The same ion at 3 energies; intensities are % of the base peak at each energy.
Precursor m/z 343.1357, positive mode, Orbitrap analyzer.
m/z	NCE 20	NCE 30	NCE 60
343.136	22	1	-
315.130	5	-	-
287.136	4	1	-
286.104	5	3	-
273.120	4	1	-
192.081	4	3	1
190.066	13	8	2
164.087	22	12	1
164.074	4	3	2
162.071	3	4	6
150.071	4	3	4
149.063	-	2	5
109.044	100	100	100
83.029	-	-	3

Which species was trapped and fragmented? [M+H]+
Formula: C18H16F2N4O
What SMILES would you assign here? Cc1ccc(F)cc1-n1nnc(C(=O)NCc2ccccc2F)c1C
